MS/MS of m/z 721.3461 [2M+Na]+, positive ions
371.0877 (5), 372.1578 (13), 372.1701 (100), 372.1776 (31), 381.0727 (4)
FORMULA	C21H23N3O2
INSTRUMENT	Bruker timsTOF Pro 2
COLLISION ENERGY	20 eV
CCS	264.3
